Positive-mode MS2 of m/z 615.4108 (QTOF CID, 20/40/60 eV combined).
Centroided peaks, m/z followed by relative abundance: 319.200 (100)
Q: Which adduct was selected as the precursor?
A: [2M+Na]+
Q: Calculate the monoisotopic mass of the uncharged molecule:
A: 296.2100
Q: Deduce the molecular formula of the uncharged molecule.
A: C16H28N2O3
